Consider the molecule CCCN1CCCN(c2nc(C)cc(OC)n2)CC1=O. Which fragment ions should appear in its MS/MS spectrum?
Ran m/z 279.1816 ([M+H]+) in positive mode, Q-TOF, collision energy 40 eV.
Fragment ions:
mass_to_charge: [194.1295, 180.1137, 166.0980, 154.0980, 152.0825, 151.0742, 123.0558, 100.1124, 98.0970, 86.0972, 84.0454, 83.0610]
rel_int: [198, 223, 1000, 238, 159, 40, 158, 59, 147, 187, 57, 46]
CCS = 161.5
